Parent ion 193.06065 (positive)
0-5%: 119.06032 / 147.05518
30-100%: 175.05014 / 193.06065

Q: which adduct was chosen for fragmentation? [M+H]+
Which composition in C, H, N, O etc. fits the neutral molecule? C9H8N2O3
Give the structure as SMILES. Cn1cc(-c2ccoc2C(=O)O)cn1
MS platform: Orbitrap ID-X
Energy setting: NCE 20
